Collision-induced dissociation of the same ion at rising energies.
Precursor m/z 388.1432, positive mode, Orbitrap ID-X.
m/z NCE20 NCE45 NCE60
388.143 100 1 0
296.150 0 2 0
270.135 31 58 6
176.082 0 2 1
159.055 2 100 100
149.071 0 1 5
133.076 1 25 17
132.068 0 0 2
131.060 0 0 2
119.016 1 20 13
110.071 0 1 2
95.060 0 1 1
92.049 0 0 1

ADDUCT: [M+H]+
FRAGMENTS: 270.135 C14H16N5O+; 133.076 C8H9N2+; 119.016 C4H7O2S+
FORMULA: C18H21N5O3S
SMILES: Cc1nn(C2CCS(=O)(=O)C2)c(C)c1NC(=O)c1ccc2c(c1)ncn2C
